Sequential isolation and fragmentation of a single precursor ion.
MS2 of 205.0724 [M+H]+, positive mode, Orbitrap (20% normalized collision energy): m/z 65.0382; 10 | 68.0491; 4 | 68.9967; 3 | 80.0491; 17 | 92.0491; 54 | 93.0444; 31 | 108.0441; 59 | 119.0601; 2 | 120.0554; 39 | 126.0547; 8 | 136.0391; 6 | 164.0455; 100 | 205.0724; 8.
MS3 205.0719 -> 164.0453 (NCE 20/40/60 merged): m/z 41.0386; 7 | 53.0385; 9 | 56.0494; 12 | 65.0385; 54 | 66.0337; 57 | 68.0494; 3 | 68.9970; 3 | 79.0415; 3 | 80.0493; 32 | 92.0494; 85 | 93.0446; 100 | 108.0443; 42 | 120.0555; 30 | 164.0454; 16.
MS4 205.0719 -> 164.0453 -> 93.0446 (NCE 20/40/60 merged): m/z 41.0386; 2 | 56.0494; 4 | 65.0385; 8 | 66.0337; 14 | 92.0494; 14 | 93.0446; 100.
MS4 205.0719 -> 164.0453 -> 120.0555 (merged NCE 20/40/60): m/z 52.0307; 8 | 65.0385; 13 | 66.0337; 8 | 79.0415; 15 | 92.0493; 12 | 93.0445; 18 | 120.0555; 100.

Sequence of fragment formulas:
C9H9N4O2+ -(C2H3N)-> C7H6N3O2+ -(CO2)-> C6H6N3+
{"formula": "C9H8N4O2", "smiles": "Cc1nn(-c2cccnc2)nc1C(=O)O"}
